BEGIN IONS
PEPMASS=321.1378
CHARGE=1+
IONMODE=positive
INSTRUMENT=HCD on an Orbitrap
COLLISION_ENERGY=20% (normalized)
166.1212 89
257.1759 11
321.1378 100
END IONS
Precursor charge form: [M+H]+. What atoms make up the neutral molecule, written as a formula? C15H20N4O2S. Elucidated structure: Cc1nc(N(C)C)nc(C)c1NS(=O)(=O)Cc1ccccc1.
